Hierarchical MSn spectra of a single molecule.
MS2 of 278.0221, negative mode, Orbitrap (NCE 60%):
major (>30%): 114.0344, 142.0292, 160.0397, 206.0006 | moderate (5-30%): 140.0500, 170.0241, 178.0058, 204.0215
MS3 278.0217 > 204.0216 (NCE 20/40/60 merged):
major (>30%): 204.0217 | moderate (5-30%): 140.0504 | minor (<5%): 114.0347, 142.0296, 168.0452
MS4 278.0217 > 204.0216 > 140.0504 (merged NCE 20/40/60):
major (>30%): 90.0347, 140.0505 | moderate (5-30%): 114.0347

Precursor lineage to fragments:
C13H9ClNO4- -(C2H2O3)-> C11H7ClNO- -(CHClO)-> C10H6N-
Anyone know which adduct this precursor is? [M-H]-
State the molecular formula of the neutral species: C13H10ClNO4
Structure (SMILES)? O=C(O)c1c[nH]cc1-c1cc(Cl)c2c(c1)OCCO2
